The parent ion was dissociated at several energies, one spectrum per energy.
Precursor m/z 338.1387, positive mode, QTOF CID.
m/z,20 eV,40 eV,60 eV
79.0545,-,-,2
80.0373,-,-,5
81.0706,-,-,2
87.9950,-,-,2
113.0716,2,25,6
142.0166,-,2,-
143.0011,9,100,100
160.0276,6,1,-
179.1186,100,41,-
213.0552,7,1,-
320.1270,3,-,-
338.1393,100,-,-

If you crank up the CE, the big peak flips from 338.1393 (C15H21ClN5O2+) to 143.0011 (C5H4ClN2O+).
Ion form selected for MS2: [M+H]+. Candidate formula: C15H20ClN5O2. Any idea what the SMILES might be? CCc1nnc(CC2CCC(NC(=O)c3nn(C)cc3Cl)C2)o1.
